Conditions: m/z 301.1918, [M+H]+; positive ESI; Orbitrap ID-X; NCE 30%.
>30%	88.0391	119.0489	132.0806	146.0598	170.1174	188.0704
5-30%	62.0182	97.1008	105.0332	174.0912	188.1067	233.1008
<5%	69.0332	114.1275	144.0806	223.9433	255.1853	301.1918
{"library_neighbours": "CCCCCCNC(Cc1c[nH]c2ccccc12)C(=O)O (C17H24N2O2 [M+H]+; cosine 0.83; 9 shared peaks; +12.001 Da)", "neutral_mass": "300.1838", "candidate_formulas": "C9H26FN6O2P (+2.1 ppm), C18H24N2O2 (+2.5 ppm), C16H29O3P (-3.0 ppm), C8H25FN8OS (-3.6 ppm), C8H22F2N8O2 (+3.8 ppm); 11 CHNOPSFCl formulas within 5 ppm", "formula": "C18H24N2O2", "fragments": "188.0704 C11H10NO2+; 174.0912 C11H12NO+; 170.1174 C9H16NO2+; 144.0806 C10H10N+; 132.0806 C9H10N+; 114.1275 C7H16N+; 97.1008 C7H13+; 88.0391 C3H6NO2+", "name": "N-(cyclohexylmethyl)tryptophan", "smiles": "O=C(O)C(Cc1c[nH]c2ccccc12)NCC1CCCCC1"}
